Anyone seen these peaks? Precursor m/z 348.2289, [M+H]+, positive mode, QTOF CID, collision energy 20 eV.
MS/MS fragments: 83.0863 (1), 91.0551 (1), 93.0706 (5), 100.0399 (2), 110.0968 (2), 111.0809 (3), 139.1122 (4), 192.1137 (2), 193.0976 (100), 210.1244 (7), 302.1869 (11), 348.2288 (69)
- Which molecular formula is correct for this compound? C19H29N3O3
- What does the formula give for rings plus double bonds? 7
- What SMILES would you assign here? O(CC)C1CC(NC(=O)CCc2nnc(C3CCCC3)o2)C12CCC2
